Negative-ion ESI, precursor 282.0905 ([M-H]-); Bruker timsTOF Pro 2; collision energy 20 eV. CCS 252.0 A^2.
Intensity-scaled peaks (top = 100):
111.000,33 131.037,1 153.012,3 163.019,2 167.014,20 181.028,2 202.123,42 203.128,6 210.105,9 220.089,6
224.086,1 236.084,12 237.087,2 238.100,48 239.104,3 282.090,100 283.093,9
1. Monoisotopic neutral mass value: 283.0975
2. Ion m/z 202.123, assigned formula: C13H16NO-
3. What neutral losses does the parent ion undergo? CO2 (carbon dioxide) to 238.100; CH2O2 (formic acid (or H2O + CO)) to 236.084
4. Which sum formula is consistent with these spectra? C14H18ClNO3
5. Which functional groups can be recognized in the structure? carboxylic acid; amide; benzene ring; aryl chloride
6. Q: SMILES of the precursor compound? CC(C)(C)CN(CC(=O)O)C(=O)c1cccc(Cl)c1
